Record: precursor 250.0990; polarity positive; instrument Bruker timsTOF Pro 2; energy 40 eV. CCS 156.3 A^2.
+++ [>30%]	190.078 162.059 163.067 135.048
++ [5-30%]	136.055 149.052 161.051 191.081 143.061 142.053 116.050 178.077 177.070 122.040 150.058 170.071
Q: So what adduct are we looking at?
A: [M+H]+
Q: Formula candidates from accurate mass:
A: C14H16ClNO (-1.3 ppm), C12H12FN3O2 (+1.5 ppm), C15H11N3O (+6.1 ppm); 14 CHNOPSFCl formulas within 10 ppm
Q: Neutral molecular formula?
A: C12H12FN3O2
Q: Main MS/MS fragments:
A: 190.078 C10H9FN3+, 163.067 C9H8FN2+, 162.059 C9H7FN2+, 161.051 C9H6FN2+, 143.061 C9H7N2+, 142.053 C9H6N2+, 136.055 C8H7FN+, 135.048 C8H6FN+
Q: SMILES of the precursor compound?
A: n1cccn1-c1ccc(NC(=O)COC)cc1F
Q: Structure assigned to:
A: N-[3-fluoro-4-(1H-pyrazol-1-yl)phenyl]-2-methoxyacetamide
